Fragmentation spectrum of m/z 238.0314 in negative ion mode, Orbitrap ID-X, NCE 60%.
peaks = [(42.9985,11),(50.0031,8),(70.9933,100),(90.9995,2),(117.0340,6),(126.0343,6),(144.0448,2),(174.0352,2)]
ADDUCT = [M-H]-
FORMULA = C11H7F2NO3
RDBE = 8
GROUPS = carboxylic acid; benzene ring
SMILES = O=C(O)c1oc(-c2ccccc2)nc1C(F)F
